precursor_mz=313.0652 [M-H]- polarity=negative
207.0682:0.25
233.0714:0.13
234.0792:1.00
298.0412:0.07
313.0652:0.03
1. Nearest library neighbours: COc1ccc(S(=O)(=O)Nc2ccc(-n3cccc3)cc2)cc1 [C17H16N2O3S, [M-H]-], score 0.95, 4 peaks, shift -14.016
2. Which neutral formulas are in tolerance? C16H14N2O3S (-0.1 ppm), C10H13F3N2O6 (-0.3 ppm), C7H14F4N2O7 (-3.9 ppm); 35 CHNOPSFCl formulas within 5 ppm
3. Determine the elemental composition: C16H14N2O3S
4. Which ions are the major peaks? 298.0412 C15H10N2O3S-
5. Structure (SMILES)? COc1ccc(S(=O)(=O)Nc2ccncc2)c2ccccc12
6. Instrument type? Orbitrap ID-X
7. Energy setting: 45% (normalized)
